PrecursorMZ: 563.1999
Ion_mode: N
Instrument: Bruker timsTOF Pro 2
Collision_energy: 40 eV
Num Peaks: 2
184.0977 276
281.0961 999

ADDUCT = [2M-H]-
FORMULA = C13H18N2O3S
FRAGMENTS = 281.0961 C13H17N2O3S-, 184.0977 C9H14NO3-
SMILES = CN(Cc1cscn1)C(=O)C1CCCC(C(=O)O)C1
NAME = 3-{methyl[(1,3-thiazol-4-yl)methyl]carbamoyl}cyclohexane-1-carboxylic acid
